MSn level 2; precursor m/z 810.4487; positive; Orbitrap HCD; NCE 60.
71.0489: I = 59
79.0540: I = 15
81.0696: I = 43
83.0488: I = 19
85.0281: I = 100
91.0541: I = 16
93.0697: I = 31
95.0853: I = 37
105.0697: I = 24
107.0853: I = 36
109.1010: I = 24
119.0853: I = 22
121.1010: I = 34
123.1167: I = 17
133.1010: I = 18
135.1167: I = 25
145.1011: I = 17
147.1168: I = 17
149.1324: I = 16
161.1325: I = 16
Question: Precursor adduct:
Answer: [M+NH4]+
Question: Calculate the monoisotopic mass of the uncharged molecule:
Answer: 792.4144
Question: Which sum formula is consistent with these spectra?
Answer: C38H64O17
Question: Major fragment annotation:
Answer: 85.0281 C4H5O2+, 81.0696 C6H9+, 71.0489 C4H7O+
Question: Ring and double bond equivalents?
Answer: 7
Question: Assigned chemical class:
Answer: Terpene glycosides
Question: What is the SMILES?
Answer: CC1OC(OC2C(CO)OC(OC3CCC4(C)C5CCC(C)(C(CO)OC6OC(CO)C(O)C(O)C6O)CC5=CCC4C3(C)C)C(O)C2O)C(O)C(O)C1O
